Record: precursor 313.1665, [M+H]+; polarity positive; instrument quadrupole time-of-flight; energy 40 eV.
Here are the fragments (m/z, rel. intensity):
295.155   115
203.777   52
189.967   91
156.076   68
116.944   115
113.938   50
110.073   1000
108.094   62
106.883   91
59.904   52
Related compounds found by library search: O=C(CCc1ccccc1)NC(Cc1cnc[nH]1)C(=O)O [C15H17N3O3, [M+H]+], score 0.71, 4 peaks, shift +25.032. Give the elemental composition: C17H20N4O2. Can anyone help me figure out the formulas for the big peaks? 295.155 C17H19N4O+; 110.073 C5H8N3+. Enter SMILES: Cc1cccc(NC(=O)C2CCC(=O)N(c3cnn(C)c3)C2)c1.
